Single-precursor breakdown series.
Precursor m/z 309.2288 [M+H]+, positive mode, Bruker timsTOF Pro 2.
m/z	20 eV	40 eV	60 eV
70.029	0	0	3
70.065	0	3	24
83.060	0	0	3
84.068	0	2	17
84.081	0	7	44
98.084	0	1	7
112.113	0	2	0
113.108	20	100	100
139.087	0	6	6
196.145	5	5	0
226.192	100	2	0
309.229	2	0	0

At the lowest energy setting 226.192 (C12H24N3O+) is the base peak; at the highest, 113.108 (C6H13N2+) is.
MolecularFormula: C16H28N4O2. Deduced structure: C=CCNC(=O)N1CCN(C(C)C(=O)NC2CCCC2)CC1. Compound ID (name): 4-[1-(cyclopentylcarbamoyl)ethyl]-N-(prop-2-en-1-yl)piperazine-1-carboxamide.
